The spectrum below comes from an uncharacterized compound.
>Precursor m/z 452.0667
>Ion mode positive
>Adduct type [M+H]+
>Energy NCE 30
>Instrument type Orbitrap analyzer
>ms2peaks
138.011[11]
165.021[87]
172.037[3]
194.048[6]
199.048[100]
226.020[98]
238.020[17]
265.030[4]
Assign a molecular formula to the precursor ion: C18H14ClF3N7S+. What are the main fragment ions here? 238.020 C10H9ClN3S+; 226.020 C9H9ClN3S+; 194.048 C9H9ClN3+. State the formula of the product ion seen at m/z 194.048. C9H9ClN3+. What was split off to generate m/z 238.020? C8H5F3N4. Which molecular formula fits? C18H13ClF3N7S. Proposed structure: Cn1c(SCc2nnnn2-c2ccc(C(F)(F)F)cc2)nnc1-c1ccccc1Cl.
